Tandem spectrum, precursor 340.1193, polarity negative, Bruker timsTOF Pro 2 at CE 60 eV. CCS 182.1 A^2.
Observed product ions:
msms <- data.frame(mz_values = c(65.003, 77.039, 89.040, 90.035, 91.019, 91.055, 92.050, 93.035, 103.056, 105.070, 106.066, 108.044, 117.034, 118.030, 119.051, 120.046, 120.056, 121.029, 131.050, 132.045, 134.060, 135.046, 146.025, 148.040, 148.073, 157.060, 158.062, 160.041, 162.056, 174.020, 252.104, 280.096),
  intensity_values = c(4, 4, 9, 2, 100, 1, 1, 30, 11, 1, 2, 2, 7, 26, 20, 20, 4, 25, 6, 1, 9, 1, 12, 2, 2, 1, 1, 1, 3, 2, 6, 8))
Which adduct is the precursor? [M-H]-
Candidate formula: C19H19NO5
List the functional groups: carboxylic acid; amide; benzene ring
Q: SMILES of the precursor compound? CC(NC(=O)CCc1ccccc1C(=O)O)c1ccc2c(c1)OCO2
